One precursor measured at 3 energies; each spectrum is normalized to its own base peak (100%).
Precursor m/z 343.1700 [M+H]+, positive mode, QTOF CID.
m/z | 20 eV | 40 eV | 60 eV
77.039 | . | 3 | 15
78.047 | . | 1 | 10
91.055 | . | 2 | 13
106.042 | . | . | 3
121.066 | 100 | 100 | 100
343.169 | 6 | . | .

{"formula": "C16H26N2O4S", "smiles": "COCCS(=O)(=O)N1CCCN(Cc2ccc(OC)cc2)CC1"}
